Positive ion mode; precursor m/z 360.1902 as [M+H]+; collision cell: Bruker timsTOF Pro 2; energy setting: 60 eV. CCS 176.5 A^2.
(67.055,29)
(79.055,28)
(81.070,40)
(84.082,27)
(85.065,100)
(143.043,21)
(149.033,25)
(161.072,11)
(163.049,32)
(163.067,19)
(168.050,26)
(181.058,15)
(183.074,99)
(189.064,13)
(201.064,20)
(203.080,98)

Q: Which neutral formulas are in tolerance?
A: C17H24F3N3O2 (+2.4 ppm), C15H21N9O2 (+3.1 ppm), C11H27ClFN7O3 (-5.2 ppm), C14H28F3N3O2S (-7.0 ppm), C23H22FN3 (+8.8 ppm); 49 CHNOPSFCl formulas within 10 ppm
Q: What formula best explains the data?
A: C17H24F3N3O2
Q: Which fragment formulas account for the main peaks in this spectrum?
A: 203.080 C9H10F3N2+, 163.049 C6H6F3N2+, 149.033 C5H4F3N2+, 85.065 C5H9O+, 84.082 C5H10N+, 81.070 C6H9+, 79.055 C6H7+, 67.055 C5H7+
Q: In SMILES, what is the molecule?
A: CN(CC1CCc2nc(C(F)(F)F)cn2C1)C(=O)CC1CCCCO1
